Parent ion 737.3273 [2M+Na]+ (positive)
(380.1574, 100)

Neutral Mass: 357.1689
Formula: C19H23N3O4
Fragments: 380.1574 C19H23N3NaO4+
Rdbe: 10
Instrument: Bruker timsTOF Pro 2
Collision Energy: 40 eV
Ccs: 273.9
